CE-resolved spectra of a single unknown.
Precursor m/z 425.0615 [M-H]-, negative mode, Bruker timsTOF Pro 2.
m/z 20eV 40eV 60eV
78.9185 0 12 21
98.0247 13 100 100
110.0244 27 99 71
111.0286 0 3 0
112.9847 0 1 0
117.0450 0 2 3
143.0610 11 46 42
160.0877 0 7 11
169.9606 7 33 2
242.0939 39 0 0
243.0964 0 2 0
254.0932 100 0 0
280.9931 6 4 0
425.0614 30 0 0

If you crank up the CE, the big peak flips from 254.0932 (C14H12N3O2-) to 98.0247 (C4H4NO2-).
Formula: C20H19BrN4O2
Smiles: CC(NC(=O)C1CC(=O)N(c2ccccc2Br)C1)c1nc2ccccc2[nH]1
